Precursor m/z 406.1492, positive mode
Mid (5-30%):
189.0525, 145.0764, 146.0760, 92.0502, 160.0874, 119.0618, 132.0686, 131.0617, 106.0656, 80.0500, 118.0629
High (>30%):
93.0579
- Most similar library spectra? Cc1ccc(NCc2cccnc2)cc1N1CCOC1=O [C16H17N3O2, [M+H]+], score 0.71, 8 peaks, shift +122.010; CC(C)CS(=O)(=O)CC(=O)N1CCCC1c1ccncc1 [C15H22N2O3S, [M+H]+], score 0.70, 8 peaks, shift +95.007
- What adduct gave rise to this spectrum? [M+H]+
- Possible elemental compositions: C12H27N3O10S (+0.5 ppm), C19H18F3N5O2 (+1.6 ppm), C12H26F2N5O4PS (+2.0 ppm), C17H28Cl2F3NO2 (-7.4 ppm); 131 CHNOPSFCl formulas within 10 ppm
- Which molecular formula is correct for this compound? C19H18F3N5O2
- Peak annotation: 189.0525 C9H8F3O+; 106.0656 C7H8N+; 80.0500 C5H6N+
- Identify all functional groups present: amide, benzene ring, pyridine, trifluoromethyl
- Known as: 5-methyl-1-[(pyridin-4-yl)methyl]-N-{[3-(2,2,2-trifluoroethoxy)phenyl]methyl}-1H-1,2,3-triazole-4-carboxamide
- What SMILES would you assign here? Cc1c(C(=O)NCc2cccc(OCC(F)(F)F)c2)nnn1Cc1ccncc1
- Instrument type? Bruker timsTOF Pro 2
- CE: 60 eV
- CCS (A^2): 194.3
